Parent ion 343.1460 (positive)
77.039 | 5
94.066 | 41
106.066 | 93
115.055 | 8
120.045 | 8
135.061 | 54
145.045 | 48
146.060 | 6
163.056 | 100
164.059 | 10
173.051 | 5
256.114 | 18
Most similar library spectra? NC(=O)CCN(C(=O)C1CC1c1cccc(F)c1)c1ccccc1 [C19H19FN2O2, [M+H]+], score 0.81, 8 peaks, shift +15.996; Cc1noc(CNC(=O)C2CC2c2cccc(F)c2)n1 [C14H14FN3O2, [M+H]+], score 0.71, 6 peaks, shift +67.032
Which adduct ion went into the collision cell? [M+H]+
Exact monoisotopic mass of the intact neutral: 342.1380
Chemical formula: C19H19FN2O3
Annotate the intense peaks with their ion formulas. 163.056 C10H8FO+, 135.061 C9H8F+, 106.066 C7H8N+
Which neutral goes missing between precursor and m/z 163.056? C9H12N2O2
SMILES: C(=O)(Nc1ccc(CNC(=O)OC)cc1)C1CC1c1cccc(F)c1
Instrument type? Bruker timsTOF Pro 2
Which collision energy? 40 eV
Collision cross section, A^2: 193.8
